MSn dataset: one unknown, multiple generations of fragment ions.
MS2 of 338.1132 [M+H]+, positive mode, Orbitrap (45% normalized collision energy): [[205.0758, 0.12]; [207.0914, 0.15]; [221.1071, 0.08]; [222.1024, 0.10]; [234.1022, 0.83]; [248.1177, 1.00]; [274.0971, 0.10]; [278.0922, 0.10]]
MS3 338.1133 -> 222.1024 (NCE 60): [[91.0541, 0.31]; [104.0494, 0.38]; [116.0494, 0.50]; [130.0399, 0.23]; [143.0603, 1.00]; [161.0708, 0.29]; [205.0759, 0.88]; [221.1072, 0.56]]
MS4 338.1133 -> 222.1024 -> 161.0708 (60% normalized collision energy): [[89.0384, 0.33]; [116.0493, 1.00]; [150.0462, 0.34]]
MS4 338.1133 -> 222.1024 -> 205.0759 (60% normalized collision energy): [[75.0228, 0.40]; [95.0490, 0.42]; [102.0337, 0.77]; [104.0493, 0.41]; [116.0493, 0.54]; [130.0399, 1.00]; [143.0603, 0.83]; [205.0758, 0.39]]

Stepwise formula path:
C18H16N3O4+ -(C4H4O4)-> C14H12N3+ -(H3N)-> C14H9N2+
1. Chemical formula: C18H15N3O4
2. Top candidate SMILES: O=C(O)CC(Nc1nc(-c2ccccc2)nc2ccccc12)C(=O)O
